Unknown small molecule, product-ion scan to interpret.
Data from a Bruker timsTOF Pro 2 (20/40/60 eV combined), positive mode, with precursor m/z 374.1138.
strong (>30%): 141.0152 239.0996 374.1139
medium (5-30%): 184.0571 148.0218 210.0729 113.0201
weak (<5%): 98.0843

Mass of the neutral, [M+H]+ basis: 374.1138 - 1.0073 = 373.1065 Da
116 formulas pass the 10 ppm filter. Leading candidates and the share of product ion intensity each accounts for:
C13H17ClFN7O3 -0.1 ppm, 100%
C14H15N9O2S -1.1 ppm, 100%
C19H17F2N3OS +1.3 ppm, 100%
C11H13F2N9O4 +1.8 ppm, 100%
C13H19N5O6S +2.5 ppm, 100%
Coverage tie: C19H17F2N3OS and C14H15N9O2S. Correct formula C19H17F2N3OS, mass error +1.3 ppm, RDBE 12.
How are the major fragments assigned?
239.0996 C12H13F2N2O+, loss of C7H5NS
210.0729 C11H10F2NO+, loss of C8H8N2S
184.0571 C9H8F2NO+, loss of C10H10N2S
148.0218 C8H6NS+, loss of C11H12F2N2O
141.0152 C7H3F2O+, loss of C12H15N3S
Substructure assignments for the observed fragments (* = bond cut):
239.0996 *CN1CCN(C(=O)c2ccc(F)cc2F)CC1
210.0729 *CCN(CC*)C(=O)c1ccc(F)cc1F
148.0218 *Cc1nc2ccccc2s1
141.0152 *C(=O)c1ccc(F)cc1F
We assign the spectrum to 2-{[4-(2,4-difluorobenzoyl)piperazin-1-yl]methyl}-1,3-benzothiazole, formula C19H17F2N3OS, SMILES O=C(c1ccc(F)cc1F)N1CCN(Cc2nc3ccccc3s2)CC1.
